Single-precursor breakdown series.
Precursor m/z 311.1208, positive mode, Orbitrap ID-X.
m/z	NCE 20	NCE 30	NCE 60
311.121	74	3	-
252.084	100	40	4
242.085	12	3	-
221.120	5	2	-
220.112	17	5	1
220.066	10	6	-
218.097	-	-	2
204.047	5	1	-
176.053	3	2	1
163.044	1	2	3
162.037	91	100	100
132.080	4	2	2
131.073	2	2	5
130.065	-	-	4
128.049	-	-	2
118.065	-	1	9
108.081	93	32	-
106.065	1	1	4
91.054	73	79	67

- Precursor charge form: [M+H]+
- Elemental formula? C18H18N2OS
- Canonical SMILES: Cn1cc(SCC(=O)NCc2ccccc2)c2ccccc21
